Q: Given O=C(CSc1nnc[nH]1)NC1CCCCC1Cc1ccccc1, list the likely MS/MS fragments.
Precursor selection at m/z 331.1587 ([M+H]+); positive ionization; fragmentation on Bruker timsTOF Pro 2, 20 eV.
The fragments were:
mz=91.054, abundance=0.14 / mz=95.086, abundance=0.04 / mz=105.070, abundance=0.07 / mz=114.012, abundance=0.05 / mz=141.024, abundance=0.05 / mz=142.008, abundance=0.39 / mz=144.003, abundance=0.02 / mz=159.034, abundance=0.51 / mz=161.030, abundance=0.03 / mz=173.133, abundance=0.13 / mz=190.160, abundance=0.27 / mz=331.159, abundance=1.00
